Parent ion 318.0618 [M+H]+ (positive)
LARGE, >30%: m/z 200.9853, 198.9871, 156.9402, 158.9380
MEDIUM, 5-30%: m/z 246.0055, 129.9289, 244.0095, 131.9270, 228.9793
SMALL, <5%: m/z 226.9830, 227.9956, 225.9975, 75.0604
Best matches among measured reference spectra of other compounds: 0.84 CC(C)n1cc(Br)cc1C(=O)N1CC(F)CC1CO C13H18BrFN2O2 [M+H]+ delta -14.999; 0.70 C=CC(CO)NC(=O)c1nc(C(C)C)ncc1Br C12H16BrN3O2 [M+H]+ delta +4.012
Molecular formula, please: C12H17BrFN3O
Assign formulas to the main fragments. 244.0095 C8H11BrN3O+; 226.9830 C8H8BrN2O+; 225.9975 C8H9BrN3+; 198.9871 C7H8BrN2+; 75.0604 C4H8F+
Write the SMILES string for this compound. CC(C)c1ncc(Br)c(C(=O)NC(C)(C)CF)n1
MS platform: Bruker timsTOF Pro 2
Collision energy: 40 eV
CCS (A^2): 162.5
